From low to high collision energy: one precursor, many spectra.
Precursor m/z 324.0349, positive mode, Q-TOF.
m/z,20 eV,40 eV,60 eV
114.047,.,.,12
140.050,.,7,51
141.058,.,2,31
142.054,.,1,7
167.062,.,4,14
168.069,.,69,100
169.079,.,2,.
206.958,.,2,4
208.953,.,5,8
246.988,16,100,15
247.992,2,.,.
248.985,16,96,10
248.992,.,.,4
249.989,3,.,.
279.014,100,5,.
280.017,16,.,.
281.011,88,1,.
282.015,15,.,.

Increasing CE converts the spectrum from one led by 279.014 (C12H12BrN2O+) to one led by 168.069 (C11H8N2+).
ADDUCT: [M+H]+
FRAGMENTS: 279.014 C12H12BrN2O+, 246.988 C11H8BrN2+, 168.069 C11H8N2+, 167.062 C11H7N2+
FORMULA: C13H14BrN3O2
SMILES: COC1CC(C(N)=O)N(c2ccc(C#N)cc2Br)C1
NAME: (2S,4S)-1-(2-bromo-4-cyanophenyl)-4-methoxypyrrolidine-2-carboxamide
